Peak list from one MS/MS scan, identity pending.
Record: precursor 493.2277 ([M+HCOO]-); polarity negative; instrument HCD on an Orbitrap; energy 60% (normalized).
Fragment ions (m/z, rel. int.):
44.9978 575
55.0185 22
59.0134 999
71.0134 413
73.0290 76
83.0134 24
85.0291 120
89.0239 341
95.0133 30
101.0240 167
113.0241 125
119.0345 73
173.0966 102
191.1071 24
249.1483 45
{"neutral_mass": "448.2308", "precursor_ion": "C22H37O12-", "fragments": "173.0966 C12H13O-; 113.0241 C5H5O3-; 101.0240 C4H5O3-; 89.0239 C3H5O3-; 85.0291 C4H5O2-; 71.0134 C3H3O2-; 59.0134 C2H3O2-; 44.9978 CHO2-", "diagnostic_ions": "113.0241 = hexuronic-acid or hexose ring fragment; 59.0134 = acetate or sugar cross-ring ion", "formula": "C21H36O10", "rdbe": "4", "class": "Terpene glycosides", "np_class": "Terpenoids > Sesquiterpenoids > Guaiane sesquiterpenoids", "groups": "ketone, alcohol, glycoside", "name": "Atractyloside A", "smiles": "CC(C)(OC1OC(CO)C(O)C(O)C1O)C1CCC(O)(CO)C2CC(=O)C(C)(O)C2C1", "main_family": "Asteraceae"}
